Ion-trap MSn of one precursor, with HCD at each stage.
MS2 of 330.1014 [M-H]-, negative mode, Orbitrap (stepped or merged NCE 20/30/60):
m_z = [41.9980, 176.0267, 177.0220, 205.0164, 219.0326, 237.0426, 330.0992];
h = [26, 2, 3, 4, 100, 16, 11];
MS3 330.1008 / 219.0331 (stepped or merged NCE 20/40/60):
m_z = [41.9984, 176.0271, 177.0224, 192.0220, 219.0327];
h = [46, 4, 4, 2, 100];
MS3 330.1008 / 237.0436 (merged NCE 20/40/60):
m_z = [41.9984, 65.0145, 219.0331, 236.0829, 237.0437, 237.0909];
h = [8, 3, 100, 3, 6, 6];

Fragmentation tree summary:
C17H17ClN3O2-, minus C6H9NO gives C11H8ClN2O-
So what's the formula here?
C17H18ClN3O2
SMILES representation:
O=C(Cn1cnc(-c2ccc(Cl)cc2)cc1=O)NC1CCCC1
